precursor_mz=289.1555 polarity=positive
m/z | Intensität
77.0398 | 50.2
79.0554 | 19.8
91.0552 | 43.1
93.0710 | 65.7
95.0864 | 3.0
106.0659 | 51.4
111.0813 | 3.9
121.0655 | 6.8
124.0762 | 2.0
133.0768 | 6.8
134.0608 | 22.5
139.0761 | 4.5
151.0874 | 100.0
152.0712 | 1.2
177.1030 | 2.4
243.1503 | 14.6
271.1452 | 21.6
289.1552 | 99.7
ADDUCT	[M+H]+
FORMULA	C16H20N2O3
PRECURSOR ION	C16H21N2O3+
FRAGMENTS	151.0874 C8H11N2O+, 106.0659 C7H8N+, 93.0710 C7H9+, 91.0552 C7H7+, 77.0398 C6H5+
SMILES	CCc1cccc(C(=O)NC2CC3CC(C(=O)O)CC32)n1
NAME	rac-(1R,5R,6S)-6-(6-ethylpyridine-2-amido)bicyclo[3.2.0]heptane-3-carboxylic acid
INSTRUMENT	Bruker timsTOF Pro 2
COLLISION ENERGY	20/40/60 eV combined
CCS	174.6
